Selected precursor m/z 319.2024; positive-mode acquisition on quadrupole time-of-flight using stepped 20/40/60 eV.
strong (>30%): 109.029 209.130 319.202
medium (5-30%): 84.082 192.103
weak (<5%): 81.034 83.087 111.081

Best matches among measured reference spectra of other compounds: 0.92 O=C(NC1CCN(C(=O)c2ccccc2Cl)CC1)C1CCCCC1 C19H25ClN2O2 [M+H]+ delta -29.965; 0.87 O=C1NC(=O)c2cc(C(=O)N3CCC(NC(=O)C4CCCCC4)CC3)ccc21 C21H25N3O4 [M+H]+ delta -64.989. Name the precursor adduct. [M+H]+. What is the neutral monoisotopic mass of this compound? 318.1943. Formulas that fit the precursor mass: C18H26N2O3 (+2.5 ppm), C16H28F2N2S (+3.1 ppm), C16H23FN6 (-5.3 ppm); 17 CHNOPSFCl formulas within 10 ppm. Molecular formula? C18H26N2O3. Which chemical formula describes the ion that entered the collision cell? C18H27N2O3+. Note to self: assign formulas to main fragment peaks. 209.130 C11H17N2O2+; 192.103 C11H14NO2+; 109.029 C6H5O2+. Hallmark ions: 84.082 = tetrahydropyridinium (piperidine type). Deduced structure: Cc1cc(C(=O)N2CCC(NC(=O)CC3CCCC3)CC2)co1.
